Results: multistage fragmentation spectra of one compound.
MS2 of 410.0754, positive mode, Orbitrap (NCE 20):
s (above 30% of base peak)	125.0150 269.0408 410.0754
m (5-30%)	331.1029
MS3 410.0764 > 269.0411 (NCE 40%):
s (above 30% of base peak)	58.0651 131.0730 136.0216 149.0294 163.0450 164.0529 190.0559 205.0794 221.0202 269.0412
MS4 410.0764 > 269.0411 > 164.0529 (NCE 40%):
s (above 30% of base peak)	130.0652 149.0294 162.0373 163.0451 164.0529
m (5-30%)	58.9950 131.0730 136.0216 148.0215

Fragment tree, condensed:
C18H21ClN3O2S2+ -(C7H8ClN)-> C11H13N2O2S2+
ADDUCT	[M+H]+
FORMULA	C18H20ClN3O2S2
NAME	N-[(4-CHLOROPHENYL)METHYL]-4-(3,4-DIMETHYL-1H-PYRAZOL-5-YL)-2,5-DIMETHYLTHIOPHENE-3-SULFONAMIDE
SMILES	Cc1[nH]nc(-c2c(C)sc(C)c2S(=O)(=O)NCc2ccc(Cl)cc2)c1C
